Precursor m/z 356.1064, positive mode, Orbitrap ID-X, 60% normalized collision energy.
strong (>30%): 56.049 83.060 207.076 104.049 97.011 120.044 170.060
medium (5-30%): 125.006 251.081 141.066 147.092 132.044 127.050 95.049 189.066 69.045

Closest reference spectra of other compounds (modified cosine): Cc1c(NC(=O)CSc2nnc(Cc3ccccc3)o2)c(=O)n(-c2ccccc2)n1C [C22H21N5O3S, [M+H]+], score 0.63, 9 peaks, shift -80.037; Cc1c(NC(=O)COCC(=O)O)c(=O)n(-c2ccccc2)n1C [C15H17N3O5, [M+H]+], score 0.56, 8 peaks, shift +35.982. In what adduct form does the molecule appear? [M+H]+. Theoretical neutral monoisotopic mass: 355.0991. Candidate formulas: C18H17N3O3S (+0.2 ppm), C13H20F2NO6P (-1.4 ppm), C26H13NO (-1.7 ppm), C15H15F6NO2 (-4.4 ppm), C17H22ClNO3S (-5.0 ppm); 48 CHNOPSFCl formulas within 5 ppm. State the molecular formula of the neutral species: C18H17N3O3S. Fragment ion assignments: 170.060 C11H8NO+, 125.006 C6H5OS+, 120.044 C7H6NO+, 97.011 C5H5S+, 83.060 C4H7N2+. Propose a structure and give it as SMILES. Cc1c(N2C(=O)CSC2c2ccco2)c(=O)n(-c2ccccc2)n1C.
